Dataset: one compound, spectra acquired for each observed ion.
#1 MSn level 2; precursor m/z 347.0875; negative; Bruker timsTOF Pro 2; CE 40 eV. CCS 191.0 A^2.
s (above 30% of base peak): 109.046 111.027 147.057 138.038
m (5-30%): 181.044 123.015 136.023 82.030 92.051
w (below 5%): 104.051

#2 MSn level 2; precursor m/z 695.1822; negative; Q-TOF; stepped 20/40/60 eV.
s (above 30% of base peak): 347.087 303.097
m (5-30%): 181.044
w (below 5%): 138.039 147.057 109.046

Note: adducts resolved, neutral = 348.0948 from 347.0875 as [M-H]-; 348.0947 from 695.1822 as [2M-H]-.
Q: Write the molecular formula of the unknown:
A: C17H17FN2O3S
Q: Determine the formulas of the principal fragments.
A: from the [2M-H]- precursor, 347.087 C17H16FN2O3S-, 181.044 C8H9N2OS-, 138.039 C7H8NS-
Q: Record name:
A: 1-[2-(3-fluorophenyl)ethyl]-6-oxo-2-(1,3-thiazol-4-yl)piperidine-3-carboxylic acid
Q: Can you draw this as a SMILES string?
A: O=C(O)C1CCC(=O)N(CCc2cccc(F)c2)C1c1cscn1
